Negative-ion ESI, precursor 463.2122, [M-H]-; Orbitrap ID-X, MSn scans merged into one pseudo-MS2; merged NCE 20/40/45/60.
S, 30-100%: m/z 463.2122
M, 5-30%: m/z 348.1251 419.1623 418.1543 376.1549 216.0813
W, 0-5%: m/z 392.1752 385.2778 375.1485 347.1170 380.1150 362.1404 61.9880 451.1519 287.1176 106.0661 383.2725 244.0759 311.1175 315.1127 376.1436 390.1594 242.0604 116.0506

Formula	C29H28N4O2
Fragments	419.1623 C27H21N3O2-, 418.1543 C27H20N3O2-, 392.1752 C26H22N3O-, 376.1549 C26H20N2O-, 348.1251 C24H16N2O-
Neutral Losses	C2H7N (dimethylamine or ethylamine) to 418.1543
Groups	amide; tertiary amine; benzene ring; indole; alkyne
Smiles	CCNC(=O)C#Cc1ccc2c(C(=Nc3ccc(CN(C)C)cc3)c3ccccc3)c(O)[nH]c2c1
